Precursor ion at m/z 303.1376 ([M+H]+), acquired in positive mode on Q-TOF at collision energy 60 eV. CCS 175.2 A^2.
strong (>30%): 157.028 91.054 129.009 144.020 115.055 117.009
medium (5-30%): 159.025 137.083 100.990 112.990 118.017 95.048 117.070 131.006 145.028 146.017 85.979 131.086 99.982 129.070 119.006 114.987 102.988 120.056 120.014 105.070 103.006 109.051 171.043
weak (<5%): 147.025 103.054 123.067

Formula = C16H19ClN4
Smiles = CC1CC(c2ccccc2)CCN1c1ncnc(N)c1Cl
